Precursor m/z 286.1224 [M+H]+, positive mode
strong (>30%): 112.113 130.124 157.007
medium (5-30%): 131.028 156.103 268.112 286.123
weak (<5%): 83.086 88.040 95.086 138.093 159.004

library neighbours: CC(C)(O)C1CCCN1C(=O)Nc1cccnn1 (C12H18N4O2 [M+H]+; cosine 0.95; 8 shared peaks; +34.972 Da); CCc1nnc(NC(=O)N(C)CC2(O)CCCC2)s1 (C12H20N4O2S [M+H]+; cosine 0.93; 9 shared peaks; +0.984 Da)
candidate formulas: C12H19N3O3S (+1.4 ppm), C11H24ClNO3S (-5.0 ppm), C12H22ClF2NS (+7.6 ppm); 29 CHNOPSFCl formulas within 10 ppm
formula: C12H19N3O3S
fragments: 157.007 C5H5N2O2S+; 130.124 C7H16NO+; 112.113 C7H14N+
groups: alcohol; methoxy; urea; thiazole
smiles: COc1cnc(NC(=O)N2CCCC(C)(O)CC2)s1
name: 4-hydroxy-N-(5-methoxy-1,3-thiazol-2-yl)-4-methylazepane-1-carboxamide
instrument: Bruker timsTOF Pro 2
collision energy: 20 eV
ccs: 163.8
